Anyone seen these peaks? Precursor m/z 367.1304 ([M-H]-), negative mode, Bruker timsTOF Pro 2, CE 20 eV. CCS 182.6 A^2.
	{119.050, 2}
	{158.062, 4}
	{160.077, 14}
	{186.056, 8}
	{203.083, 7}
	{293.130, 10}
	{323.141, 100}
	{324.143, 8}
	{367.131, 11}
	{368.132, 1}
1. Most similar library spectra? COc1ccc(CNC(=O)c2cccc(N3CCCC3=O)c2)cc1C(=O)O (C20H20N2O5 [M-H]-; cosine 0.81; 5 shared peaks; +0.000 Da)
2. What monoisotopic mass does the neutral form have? 368.1372
3. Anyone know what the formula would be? C20H20N2O5
4. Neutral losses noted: CO2 (carbon dioxide) to 323.141
5. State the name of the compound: 2-methoxy-5-{[(1-methyl-2-oxo-1,2,3,4-tetrahydroquinolin-4-yl)formamido]methyl}benzoic acid
6. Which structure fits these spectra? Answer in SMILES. COc1ccc(CNC(=O)C2CC(=O)N(C)c3ccccc32)cc1C(=O)O
